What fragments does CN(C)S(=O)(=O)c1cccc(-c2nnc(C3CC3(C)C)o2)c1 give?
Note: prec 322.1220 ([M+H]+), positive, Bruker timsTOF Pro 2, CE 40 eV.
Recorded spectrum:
BIG PEAKS, over 30% | 214.111, 97.066, 212.039, 168.996, 105.035
MID-SIZE PEAKS, 5 to 30% | 226.065, 213.103, 117.047, 322.122, 171.105, 198.080, 121.029
